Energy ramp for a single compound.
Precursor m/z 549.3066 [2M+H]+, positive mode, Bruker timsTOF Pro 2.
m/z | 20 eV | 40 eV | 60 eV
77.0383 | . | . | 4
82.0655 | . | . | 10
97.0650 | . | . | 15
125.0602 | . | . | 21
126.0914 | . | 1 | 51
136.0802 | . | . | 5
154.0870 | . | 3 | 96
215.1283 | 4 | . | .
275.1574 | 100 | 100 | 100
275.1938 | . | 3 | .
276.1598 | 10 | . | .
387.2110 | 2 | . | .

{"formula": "C13H20F2N2O2", "smiles": "O=C(N1CCCC(F)(F)C1)C12CNCC1CCOC2"}
